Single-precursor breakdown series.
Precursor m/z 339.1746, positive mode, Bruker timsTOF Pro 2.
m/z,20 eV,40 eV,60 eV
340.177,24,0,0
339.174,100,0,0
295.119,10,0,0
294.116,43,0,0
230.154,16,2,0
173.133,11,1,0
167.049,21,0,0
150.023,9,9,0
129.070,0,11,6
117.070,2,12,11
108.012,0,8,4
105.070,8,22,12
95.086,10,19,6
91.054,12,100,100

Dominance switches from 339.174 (C17H27N2O3S+) to 91.054 (C7H7+) across the collision energy range.
Adduct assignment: [M+H]+
What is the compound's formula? C17H26N2O3S
Report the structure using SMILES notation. c1(C2CCC(CNC(=O)CS(=O)(=O)N(C)C)CC2)ccccc1
